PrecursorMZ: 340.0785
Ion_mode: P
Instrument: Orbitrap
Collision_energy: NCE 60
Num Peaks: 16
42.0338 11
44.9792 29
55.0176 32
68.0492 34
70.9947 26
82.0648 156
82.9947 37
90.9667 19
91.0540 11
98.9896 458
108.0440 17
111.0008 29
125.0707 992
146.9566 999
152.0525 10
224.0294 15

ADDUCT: [M+H]+
NEUTRAL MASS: 339.0711
PRECURSOR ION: C14H18N3O3S2+
FORMULA: C14H17N3O3S2
GROUPS: sulfonamide; pyrrolidine; thiophene; pyrimidine
SMILES: Cc1cc(C)nc(OC2CCN(S(=O)(=O)c3cccs3)C2)n1
